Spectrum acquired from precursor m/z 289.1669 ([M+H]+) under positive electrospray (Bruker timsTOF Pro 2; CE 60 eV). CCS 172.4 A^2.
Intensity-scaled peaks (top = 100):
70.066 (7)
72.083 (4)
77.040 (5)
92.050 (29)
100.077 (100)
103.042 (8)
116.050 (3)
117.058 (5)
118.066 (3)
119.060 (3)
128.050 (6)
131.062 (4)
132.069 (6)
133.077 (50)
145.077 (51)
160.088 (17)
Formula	C15H20N4O2
Smiles	Cn1c(CNC(=O)CN2CCOCC2)nc2ccccc21
